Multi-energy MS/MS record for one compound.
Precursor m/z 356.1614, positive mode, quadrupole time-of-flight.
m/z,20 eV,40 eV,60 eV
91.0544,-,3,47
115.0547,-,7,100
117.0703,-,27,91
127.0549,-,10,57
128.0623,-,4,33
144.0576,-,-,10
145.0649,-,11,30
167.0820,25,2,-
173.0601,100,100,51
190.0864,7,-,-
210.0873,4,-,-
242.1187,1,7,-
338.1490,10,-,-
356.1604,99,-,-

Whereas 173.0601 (C11H9O2+) is the most intense fragment under gentle conditions, 115.0547 (C9H7+) prevails under harsh ones.
Adduct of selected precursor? [M+H]+
Which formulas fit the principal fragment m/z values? 173.0601 C11H9O2+, 167.0820 C8H11N2O2+, 145.0649 C10H9O+, 128.0623 C10H8+, 127.0549 C10H7+, 117.0703 C9H9+, 115.0547 C9H7+, 91.0544 C7H7+
Which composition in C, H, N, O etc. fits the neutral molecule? C19H21N3O4
Compound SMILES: CCc1c(C(=O)NC2COCC2Oc2cnn(C)c2)oc2ccccc12
